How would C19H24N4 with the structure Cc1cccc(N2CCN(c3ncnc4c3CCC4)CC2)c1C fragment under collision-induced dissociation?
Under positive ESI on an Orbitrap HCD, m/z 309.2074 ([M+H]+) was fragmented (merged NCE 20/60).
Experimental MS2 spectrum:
strong (>30%): 309.207 [C19H25N4+]
medium (5-30%): 121.076 [C7H9N2+] 135.091 162.102 [C9H12N3+]
weak (<5%): 131.073 [C9H9N+] 133.088 [C9H11N+] 134.096 [C9H12N+] 148.112 [C10H14N+]
